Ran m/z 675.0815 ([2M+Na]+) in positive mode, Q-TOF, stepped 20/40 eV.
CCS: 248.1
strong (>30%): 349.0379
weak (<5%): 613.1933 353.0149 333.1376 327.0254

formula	C15H10N4O3S
